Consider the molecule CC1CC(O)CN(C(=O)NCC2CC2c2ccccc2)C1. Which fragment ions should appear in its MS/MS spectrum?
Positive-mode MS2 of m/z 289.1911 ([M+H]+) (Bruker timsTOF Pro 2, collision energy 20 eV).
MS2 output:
30-100% | 98.0970 142.0868 289.1923
5-30% | 116.1076 131.0859 148.1127
0-5% | 81.0706 124.0762 171.1133 174.0917
CCS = 167.4
